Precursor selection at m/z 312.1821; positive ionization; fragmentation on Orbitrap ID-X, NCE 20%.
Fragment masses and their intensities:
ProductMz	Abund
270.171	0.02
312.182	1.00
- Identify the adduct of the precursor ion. [M+H]+
- Possible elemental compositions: C17H21N5O (+0.7 ppm), C17H29NS2 (+2.2 ppm), C12H21F4N5 (+4.9 ppm), C16H25NO5 (+5.0 ppm); 10 CHNOPSFCl formulas within 5 ppm
- Molecular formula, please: C17H21N5O
- Compound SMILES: CCc1cc(N2CCN(C(C)=O)CC2)nc(-c2ccncc2)n1
